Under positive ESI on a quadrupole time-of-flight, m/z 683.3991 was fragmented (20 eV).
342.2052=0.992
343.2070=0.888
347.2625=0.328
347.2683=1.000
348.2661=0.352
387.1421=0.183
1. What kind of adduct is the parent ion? [2M+H]+
2. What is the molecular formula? C17H23N7O
3. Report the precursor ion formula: C34H47N14O2+
